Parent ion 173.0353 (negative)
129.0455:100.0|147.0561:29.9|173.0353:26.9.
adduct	[M-H]-
candidate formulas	C6H10ClF3 (+1.5 ppm), C9H6N2O2 (-2.0 ppm), C4H7ClN6 (+2.9 ppm)
formula	C9H6N2O2
smiles	O=C(O)c1cnc2cccnc2c1
instrument	Orbitrap ID-X
collision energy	stepped or merged NCE 15/20/60
